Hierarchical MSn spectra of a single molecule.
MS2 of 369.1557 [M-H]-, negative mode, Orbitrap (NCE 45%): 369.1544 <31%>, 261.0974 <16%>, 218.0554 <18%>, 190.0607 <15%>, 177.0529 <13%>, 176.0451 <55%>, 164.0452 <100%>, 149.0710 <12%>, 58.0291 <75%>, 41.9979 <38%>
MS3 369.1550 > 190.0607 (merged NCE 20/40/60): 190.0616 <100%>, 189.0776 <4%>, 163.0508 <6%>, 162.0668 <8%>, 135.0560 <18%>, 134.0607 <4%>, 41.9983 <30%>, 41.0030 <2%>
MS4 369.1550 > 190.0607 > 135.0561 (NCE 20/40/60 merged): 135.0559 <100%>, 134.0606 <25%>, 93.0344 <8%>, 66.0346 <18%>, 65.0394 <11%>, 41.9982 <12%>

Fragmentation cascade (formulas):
C19H21N4O4- -(C10H13NO2)-> C9H8N3O2- -(C2HNO)-> C7H7N2O-
- Which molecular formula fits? C19H22N4O4
- Structure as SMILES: Cc1[nH]c2cc(=O)[nH]n2c(=O)c1CCC(=O)NC(CO)Cc1ccccc1
- Identity: N-(1-benzyl-2-hydroxy-ethyl)-3-(5-methyl-2,7-dioxo-1,4-dihydropyrazolo[1,5-a]pyrimidin-6-yl)propanamide
